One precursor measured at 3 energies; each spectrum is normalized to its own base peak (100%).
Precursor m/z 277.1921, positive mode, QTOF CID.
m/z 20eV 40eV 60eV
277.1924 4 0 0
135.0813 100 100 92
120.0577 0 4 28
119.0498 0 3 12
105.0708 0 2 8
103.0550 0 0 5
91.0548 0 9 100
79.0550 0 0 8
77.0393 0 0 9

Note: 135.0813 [C9H11O+] is the top peak at low CE, replaced by 91.0548 [C7H7+] once the energy is high.
Precursor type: [M+H]+
Determine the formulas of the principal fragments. 135.0813 C9H11O+; 120.0577 C8H8O+; 119.0498 C8H7O+; 91.0548 C7H7+
Assigned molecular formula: C16H24N2O2
Canonical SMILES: COc1ccc(CN(C)C(=O)C2CCCC2N)cc1C
